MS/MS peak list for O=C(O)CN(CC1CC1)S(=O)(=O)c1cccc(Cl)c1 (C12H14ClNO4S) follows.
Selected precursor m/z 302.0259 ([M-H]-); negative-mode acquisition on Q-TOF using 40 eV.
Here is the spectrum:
244.020,16
174.962,100
126.996,9
111.001,65
Ion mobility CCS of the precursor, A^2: 166.2
